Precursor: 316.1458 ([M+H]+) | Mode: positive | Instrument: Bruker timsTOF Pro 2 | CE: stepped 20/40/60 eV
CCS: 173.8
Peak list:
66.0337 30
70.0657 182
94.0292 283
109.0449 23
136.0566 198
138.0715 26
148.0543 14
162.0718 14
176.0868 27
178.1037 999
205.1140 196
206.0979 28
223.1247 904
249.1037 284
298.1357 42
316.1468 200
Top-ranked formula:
C17H18FN3O2
Give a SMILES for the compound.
Cc1ccc(F)c(N2CCCC(NC(=O)c3ccc[nH]3)C2=O)c1
